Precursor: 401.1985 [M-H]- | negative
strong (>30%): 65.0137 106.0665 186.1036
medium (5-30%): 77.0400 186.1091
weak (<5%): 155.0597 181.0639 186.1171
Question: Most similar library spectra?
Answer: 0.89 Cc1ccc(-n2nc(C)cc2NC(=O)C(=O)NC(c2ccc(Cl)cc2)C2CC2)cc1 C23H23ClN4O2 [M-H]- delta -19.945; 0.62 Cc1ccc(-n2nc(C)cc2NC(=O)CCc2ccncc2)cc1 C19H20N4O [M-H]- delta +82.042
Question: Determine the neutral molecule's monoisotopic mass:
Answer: 402.2056
Question: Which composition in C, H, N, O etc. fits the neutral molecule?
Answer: C24H26N4O2
Question: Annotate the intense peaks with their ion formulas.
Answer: 186.1171 C12H14N2-; 186.1036 C11H12N3-; 106.0665 C7H8N-; 77.0400 C6H5-
Question: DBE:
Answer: 14
Question: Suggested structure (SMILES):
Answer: Cc1ccc(-n2nc(C)cc2NC(=O)C(=O)NC(c2ccccc2)C2CCC2)cc1
Question: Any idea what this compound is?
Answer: N'-[cyclobutyl(phenyl)methyl]-N-[3-methyl-1-(4-methylphenyl)-1H-pyrazol-5-yl]ethanediamide
Question: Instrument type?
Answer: Bruker timsTOF Pro 2
Question: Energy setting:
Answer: 60 eV
Question: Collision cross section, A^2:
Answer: 207.0
